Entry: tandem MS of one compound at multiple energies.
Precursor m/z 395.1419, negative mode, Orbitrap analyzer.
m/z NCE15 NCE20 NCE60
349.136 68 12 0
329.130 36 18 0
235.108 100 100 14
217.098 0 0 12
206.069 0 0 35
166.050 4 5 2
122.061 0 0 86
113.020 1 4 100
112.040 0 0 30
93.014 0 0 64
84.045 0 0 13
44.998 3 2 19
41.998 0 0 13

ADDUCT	[M+HCOO]-
FORMULA	C18H20F2N2O3
SMILES	CCc1cc(C(=O)NC(CC)C(O)c2c(F)cccc2F)cc(=O)[nH]1
